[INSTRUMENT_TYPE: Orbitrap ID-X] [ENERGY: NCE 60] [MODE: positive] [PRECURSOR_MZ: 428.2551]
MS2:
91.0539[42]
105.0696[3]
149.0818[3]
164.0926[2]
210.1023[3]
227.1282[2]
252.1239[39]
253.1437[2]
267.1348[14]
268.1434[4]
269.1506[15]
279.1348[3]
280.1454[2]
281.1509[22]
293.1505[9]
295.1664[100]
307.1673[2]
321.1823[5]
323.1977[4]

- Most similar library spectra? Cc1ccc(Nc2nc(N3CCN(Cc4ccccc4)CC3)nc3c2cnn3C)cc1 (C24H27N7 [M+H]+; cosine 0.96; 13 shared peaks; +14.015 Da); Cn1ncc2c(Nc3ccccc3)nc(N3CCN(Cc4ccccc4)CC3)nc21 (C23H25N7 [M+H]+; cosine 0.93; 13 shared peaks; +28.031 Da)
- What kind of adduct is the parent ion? [M+H]+
- Empirical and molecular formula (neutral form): C25H29N7
- Precursor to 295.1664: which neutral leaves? C9H11N
- SMILES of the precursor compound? c1nn(C)c2nc(N3CCN(Cc4ccccc4)CC3)nc(Nc3ccc(C)c(C)c3)c12
